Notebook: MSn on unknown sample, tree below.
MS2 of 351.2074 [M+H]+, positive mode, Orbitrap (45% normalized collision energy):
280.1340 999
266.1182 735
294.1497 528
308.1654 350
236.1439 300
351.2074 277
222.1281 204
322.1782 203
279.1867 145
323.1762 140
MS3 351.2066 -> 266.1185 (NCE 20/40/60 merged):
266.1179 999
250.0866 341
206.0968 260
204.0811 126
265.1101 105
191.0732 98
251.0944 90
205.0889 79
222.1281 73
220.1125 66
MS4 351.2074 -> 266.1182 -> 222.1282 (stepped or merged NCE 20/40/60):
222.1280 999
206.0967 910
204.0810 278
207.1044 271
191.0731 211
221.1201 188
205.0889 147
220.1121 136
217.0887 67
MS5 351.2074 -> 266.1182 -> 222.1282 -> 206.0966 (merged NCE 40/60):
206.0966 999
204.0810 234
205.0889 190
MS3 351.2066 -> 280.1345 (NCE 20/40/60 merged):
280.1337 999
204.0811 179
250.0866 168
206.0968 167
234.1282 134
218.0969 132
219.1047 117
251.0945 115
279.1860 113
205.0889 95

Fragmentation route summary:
C22H27N2O2+ -(C5H11N)-> C17H16NO2+ -(CO2)-> C16H16N+ -(CH4)-> C15H12N+
C22H27N2O2+ -(C4H9N)-> C18H18NO2+
Formula: C22H26N2O2
Class: Alkaloids and derivatives / Eburnan-type alkaloids
Np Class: Alkaloids > Tryptophan alkaloids
Name: vinpocetine
Smiles: CCOC(=O)C1=CC2(CC)CCCN3CCc4c(n1c1ccccc41)C32
